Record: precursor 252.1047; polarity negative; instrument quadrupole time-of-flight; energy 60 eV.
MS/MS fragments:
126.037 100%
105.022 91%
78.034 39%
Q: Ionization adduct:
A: [M-H]-
Q: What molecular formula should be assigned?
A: C13H16FNO3
Q: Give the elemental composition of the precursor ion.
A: C13H15FNO3-
Q: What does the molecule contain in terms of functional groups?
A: amide, phenol, benzene ring, aryl fluoride
Q: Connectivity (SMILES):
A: O=C(CC1CCOCC1)Nc1c(O)cccc1F
